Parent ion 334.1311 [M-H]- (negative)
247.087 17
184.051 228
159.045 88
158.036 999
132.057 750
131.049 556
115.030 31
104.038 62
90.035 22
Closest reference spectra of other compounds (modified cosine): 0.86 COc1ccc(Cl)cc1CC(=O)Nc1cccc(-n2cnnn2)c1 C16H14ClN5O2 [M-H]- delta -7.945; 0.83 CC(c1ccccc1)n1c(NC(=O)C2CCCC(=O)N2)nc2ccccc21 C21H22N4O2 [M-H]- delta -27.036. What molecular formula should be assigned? C18H17N5O2. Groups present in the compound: amide; methoxy; benzene ring. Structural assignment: COc1cccc(C2CC2C(=O)Nc2cccc(-n3cnnn3)c2)c1. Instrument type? Bruker timsTOF Pro 2. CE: 40 eV. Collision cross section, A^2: 191.2.
